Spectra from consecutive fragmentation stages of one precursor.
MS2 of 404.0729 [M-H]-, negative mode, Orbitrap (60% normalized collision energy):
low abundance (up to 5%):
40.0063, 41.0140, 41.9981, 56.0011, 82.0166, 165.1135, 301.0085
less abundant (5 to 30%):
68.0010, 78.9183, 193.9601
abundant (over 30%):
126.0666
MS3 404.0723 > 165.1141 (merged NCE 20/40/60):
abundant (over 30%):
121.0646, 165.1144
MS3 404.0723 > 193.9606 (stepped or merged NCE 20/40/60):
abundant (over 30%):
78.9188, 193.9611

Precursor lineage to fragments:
C17H19BrN5O2- -(C9H6BrNO2)-> C8H13N4-
C17H19BrN5O2- -(C9H14N4O2)-> C8H5BrN-
Question: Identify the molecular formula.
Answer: C17H20BrN5O2
Question: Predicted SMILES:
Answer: CN(C)Cc1nc(C(C)(C)NC(=O)c2cc3ccc(Br)cc3[nH]2)no1
